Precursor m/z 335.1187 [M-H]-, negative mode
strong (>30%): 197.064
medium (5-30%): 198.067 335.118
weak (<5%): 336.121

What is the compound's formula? C15H20N4O3S. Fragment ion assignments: 197.064 C10H13O2S-. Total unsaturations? 8. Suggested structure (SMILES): Cc1[nH]nc(C(N)=O)c1NS(=O)(=O)c1ccc(CC(C)C)cc1. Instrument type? Bruker timsTOF Pro 2. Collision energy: 20 eV. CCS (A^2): 178.4.
